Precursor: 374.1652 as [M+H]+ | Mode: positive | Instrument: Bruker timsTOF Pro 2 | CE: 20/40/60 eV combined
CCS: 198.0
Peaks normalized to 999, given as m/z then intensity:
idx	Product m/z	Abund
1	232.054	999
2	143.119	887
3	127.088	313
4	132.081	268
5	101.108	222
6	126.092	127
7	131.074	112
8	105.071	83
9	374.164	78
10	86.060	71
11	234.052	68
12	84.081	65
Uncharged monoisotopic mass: 373.1572
Ion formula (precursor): C18H24N5O2S+
Which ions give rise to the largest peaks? 232.054 C11H10N3OS+, 143.119 C7H15N2O+, 127.088 C6H11N2O+, 126.092 C7H12NO+, 101.108 C5H13N2+
Formula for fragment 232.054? C11H10N3OS+
What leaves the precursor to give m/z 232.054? C7H14N2O
Which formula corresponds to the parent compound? C18H23N5O2S
DBE: 10
What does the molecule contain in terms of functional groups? amide; urea; benzene ring; piperazine
Q: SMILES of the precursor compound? CC(=O)N1CCN(C(=O)Nc2nnc(-c3cc(C)cc(C)c3)s2)C(C)C1
Compound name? 4-acetyl-N-[5-(3,5-dimethylphenyl)-1,3,4-thiadiazol-2-yl]-2-methylpiperazine-1-carboxamide
